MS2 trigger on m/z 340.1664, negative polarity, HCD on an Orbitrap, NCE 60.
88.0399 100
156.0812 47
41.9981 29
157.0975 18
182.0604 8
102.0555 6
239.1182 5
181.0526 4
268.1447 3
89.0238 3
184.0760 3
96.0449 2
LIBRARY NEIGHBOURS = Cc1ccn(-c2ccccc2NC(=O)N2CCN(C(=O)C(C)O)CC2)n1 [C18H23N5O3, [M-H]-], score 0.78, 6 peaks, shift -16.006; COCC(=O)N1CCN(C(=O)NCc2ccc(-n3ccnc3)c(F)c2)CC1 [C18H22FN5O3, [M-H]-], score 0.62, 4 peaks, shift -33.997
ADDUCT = [M-H]-
NEUTRAL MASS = 341.1739
FORMULA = C19H23N3O3
PRECURSOR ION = C19H22N3O3-
FRAGMENTS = 156.0812 C11H10N-; 88.0399 C3H6NO2-; 41.9981 CNO-
DIAGNOSTIC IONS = 41.9981 = cyanate
RDBE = 10
GROUPS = amide; methoxy; benzene ring; piperazine
SMILES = COCC(=O)N1CCN(C(=O)c2c[nH]cc2Cc2ccccc2)CC1
